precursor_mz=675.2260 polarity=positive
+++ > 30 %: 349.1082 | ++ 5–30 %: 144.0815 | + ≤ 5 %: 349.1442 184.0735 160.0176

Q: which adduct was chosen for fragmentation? [2M+Na]+. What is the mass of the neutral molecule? 326.1179. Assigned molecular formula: C17H15FN4O2. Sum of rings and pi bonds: 12. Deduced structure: C(C)(NC(=O)c1ccc(O)cc1F)c1cn(-c2ccccc2)nn1. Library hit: 2-fluoro-4-hydroxy-N-[1-(1-phenyl-1H-1,2,3-triazol-4-yl)ethyl]benzamide. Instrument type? Bruker timsTOF Pro 2. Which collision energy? 60 eV. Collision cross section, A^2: 256.7.
